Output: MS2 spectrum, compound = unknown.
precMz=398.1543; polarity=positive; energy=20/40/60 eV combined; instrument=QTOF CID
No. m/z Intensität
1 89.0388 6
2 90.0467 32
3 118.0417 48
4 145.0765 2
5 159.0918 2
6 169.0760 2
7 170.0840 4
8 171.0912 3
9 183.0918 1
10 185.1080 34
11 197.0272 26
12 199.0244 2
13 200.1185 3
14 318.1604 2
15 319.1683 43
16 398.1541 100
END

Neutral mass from [M+H]+: 398.1543 - 1.0073 = 397.1470 Da.
At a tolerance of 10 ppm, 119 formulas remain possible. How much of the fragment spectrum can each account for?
C18H24FN3O4S -0.3 ppm, 100%
C19H28NO4PS -1.6 ppm, 99%
C20H28ClNO3S -2.1 ppm, 98%
C17H22F2N5O2P -2.3 ppm, 100%
C21H23N3O3S +2.5 ppm, 100%
Rather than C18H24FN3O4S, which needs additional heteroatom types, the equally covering C21H23N3O3S is selected (+2.5 ppm, RDBE 12).
Formulas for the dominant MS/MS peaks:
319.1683 C20H21N3O+, loss of CH3O2S
197.0272 C9H9O3S+, loss of C12H15N3
185.1080 C12H13N2+, loss of C9H11NO3S
90.0467 C7H6+, loss of C14H18N3O3S
89.0388 C7H5+, loss of C14H19N3O3S
Parts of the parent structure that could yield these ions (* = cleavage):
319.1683 *Cc1cccc(C(=O)N2CCCC(c3nc4ccccc4[nH]3)C2)c1
197.0272 *C(=O)c1cccc(CS(C)(=O)=O)c1
185.1080 *CCCC(C*)c1nc2ccccc2[nH]1
90.0467 *Cc1cccc(*)c1
Formula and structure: C21H23N3O3S; c1ccc2nc(C3CCCN(C(=O)c4cccc(CS(C)(=O)=O)c4)C3)[nH]c2c1
